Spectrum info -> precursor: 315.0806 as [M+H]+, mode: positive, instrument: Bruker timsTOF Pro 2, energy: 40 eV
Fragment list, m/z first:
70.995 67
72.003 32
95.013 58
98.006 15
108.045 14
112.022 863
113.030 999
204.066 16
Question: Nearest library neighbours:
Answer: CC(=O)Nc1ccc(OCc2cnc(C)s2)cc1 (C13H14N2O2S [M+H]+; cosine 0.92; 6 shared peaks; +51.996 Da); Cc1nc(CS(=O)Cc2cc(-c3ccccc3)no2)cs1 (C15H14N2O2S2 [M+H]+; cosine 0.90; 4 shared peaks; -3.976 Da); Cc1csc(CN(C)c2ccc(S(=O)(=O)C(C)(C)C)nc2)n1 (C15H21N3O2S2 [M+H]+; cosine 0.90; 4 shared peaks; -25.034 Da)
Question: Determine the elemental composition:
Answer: C16H14N2O3S
Question: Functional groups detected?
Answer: amide; benzene ring; furan; thiazole
Question: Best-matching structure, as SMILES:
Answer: Cc1ncc(COc2ccc(NC(=O)c3ccco3)cc2)s1
Question: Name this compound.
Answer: N-{4-[(2-methyl-1,3-thiazol-5-yl)methoxy]phenyl}furan-2-carboxamide
